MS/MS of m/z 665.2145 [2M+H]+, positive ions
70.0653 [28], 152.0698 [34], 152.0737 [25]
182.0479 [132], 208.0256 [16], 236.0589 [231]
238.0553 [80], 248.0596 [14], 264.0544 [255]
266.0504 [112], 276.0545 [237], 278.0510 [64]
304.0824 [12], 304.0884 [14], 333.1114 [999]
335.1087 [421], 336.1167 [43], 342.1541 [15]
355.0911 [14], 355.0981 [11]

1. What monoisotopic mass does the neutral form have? 332.1040
2. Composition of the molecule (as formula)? C16H17ClN4O2
3. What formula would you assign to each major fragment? 333.1114 C16H18ClN4O2+; 236.0589 C11H11ClN3O+; 182.0479 C8H9ClN3+
4. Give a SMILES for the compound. Cn1c(NC(=O)C2CC(=O)N(C3CC3)C2)nc2cc(Cl)ccc21
5. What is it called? N-(5-chloro-1-methyl-1H-1,3-benzodiazol-2-yl)-1-cyclopropyl-5-oxopyrrolidine-3-carboxamide
6. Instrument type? Bruker timsTOF Pro 2
7. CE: stepped 20/40/60 eV
8. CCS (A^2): 258.1
